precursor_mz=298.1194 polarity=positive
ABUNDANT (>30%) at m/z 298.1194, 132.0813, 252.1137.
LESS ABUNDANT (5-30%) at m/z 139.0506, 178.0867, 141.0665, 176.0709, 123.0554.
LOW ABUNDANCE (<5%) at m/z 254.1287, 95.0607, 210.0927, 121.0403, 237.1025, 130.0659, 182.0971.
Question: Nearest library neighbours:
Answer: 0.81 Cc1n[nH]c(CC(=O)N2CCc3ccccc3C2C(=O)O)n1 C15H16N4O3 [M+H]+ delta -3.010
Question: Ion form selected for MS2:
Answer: [M+H]+
Question: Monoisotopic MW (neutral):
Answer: 297.1113
Question: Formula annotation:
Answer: C16H15N3O3
Question: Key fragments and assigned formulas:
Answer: 252.1137 C15H14N3O+; 178.0867 C10H12NO2+; 176.0709 C10H10NO2+; 132.0813 C9H10N+; 123.0554 C6H7N2O+
Question: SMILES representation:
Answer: O=C(O)C1c2ccccc2CCN1C(=O)Cc1cncnc1
Question: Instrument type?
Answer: Bruker timsTOF Pro 2
Question: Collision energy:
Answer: 20 eV
Question: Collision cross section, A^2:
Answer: 174.3
